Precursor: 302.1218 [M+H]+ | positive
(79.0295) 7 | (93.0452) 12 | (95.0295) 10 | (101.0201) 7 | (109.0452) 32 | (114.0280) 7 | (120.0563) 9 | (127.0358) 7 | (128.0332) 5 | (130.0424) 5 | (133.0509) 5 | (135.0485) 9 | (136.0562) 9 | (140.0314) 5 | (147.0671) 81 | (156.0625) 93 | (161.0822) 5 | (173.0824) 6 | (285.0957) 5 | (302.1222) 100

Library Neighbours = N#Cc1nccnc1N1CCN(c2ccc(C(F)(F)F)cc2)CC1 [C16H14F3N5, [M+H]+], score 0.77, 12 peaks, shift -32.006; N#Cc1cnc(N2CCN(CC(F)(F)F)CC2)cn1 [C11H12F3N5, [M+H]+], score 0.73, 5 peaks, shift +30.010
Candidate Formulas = C15H13F2N5 (+2.1 ppm), C8H21FN5O2PS (+2.5 ppm), C12H20ClN5S (+5.7 ppm), C10H19F3N3O2P (-7.2 ppm); 35 CHNOPSFCl formulas within 10 ppm
Formula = C15H13F2N5
Fragments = 156.0625 C8H8F2N+; 147.0671 C7H7N4+; 120.0563 C6H6N3+; 109.0452 C7H6F+; 95.0295 C6H4F+
Smiles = N#Cc1nccnc1N1CCN(c2cc(F)ccc2F)CC1
Instrument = Bruker timsTOF Pro 2
Collision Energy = 20/40/60 eV combined
Ccs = 167.2
